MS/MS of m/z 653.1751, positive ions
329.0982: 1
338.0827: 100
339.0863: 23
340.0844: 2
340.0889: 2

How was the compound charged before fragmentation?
[2M+Na]+
Which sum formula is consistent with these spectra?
C17H17NO3S
Instrument:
Bruker timsTOF Pro 2
Collision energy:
20 eV
Collision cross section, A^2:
249.2
